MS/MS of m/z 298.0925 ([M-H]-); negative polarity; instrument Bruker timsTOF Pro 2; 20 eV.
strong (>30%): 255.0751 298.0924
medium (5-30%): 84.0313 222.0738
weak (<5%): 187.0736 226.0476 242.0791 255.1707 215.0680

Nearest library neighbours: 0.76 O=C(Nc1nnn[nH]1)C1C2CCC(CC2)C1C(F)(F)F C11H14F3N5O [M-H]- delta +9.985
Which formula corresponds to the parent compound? C12H12F3N5O
Exercise: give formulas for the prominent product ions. 187.0736 C10H10F3-; 84.0313 CH2N5-
Calc. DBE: 8
Structural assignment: CCC(C(=O)Nc1nnn[nH]1)c1cccc(C(F)(F)F)c1
